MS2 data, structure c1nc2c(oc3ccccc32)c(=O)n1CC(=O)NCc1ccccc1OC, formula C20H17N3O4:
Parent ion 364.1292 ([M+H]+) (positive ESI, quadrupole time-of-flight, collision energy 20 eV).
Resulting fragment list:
# Tall [over 30%]
121.0654, 227.0455, 364.1296
# Medium [5 to 30%]
187.0508, 199.0513
# Short [up to 5%]
91.0548
CCS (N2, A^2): 190.7
